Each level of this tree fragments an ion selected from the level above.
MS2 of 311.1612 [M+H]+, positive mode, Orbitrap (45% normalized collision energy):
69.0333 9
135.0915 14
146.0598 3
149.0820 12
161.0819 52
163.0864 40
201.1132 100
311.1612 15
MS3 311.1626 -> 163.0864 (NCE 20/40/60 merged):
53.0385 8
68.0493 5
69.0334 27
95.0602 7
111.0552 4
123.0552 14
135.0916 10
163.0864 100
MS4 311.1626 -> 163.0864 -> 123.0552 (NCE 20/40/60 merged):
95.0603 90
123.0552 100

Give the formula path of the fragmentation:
C16H19N6O+ -(C7H8N4)-> C9H11N2O+ -(C3H4)-> C6H7N2O+
formula: C16H18N6O
smiles: Cc1ccc(=O)n(CC2CN(c3ncnc4cc(C)[nH]c34)C2)n1
